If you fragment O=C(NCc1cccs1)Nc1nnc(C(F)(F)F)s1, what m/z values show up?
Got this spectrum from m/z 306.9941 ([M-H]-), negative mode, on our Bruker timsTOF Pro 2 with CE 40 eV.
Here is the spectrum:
# m/z, Intensity
72.9871, 58
109.0024, 153
112.9673, 203
126.9701, 74
167.9852, 999
